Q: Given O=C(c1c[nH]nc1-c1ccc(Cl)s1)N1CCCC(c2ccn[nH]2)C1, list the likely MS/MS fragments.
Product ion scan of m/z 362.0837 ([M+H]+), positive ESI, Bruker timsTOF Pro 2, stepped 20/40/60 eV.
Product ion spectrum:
mass=81.045;height=4 "C4H5N2+", mass=83.061;height=6 "C4H7N2+", mass=123.092;height=9 "C7H11N2+", mass=135.092;height=7 "C8H11N2+", mass=152.119;height=100 "C8H14N3+", mass=154.972;height=3, mass=155.968;height=11, mass=174.997;height=5 "C8H3N2OS+", mass=178.098;height=19, mass=183.962;height=14, mass=210.973;height=69 "C8H4ClN2OS+", mass=362.084;height=57 "C16H17ClN5OS+"
CCS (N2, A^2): 176.8
